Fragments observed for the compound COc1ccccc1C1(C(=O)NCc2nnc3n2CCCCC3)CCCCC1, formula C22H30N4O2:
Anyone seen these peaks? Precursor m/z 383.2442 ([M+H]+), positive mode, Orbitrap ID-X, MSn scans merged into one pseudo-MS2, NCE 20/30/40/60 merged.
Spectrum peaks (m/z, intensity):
55.054;0.11 (C4H7+)
65.039;0.41 (C5H5+)
69.070;0.06 (C5H9+)
78.046;0.05 (C6H6+)
83.048;0.27 (C3H5N3+)
91.054;1.00 (C7H7+)
93.070;0.09 (C7H9+)
96.056;0.19 (C4H6N3+)
96.081;0.13 (C6H10N+)
97.063;0.10 (C4H7N3+)
109.065;0.11 (C7H9O+)
110.071;0.11 (C5H8N3+)
121.065;0.76 (C8H9O+)
138.102;0.76 (C7H12N3+)
150.103;0.60 (C8H12N3+)
152.118;0.70 (C8H14N3+)
167.129;0.36 (C8H15N4+)
181.145;0.57
189.127;0.07 (C13H17O+)
383.244;0.10 (C22H31N4O2+)
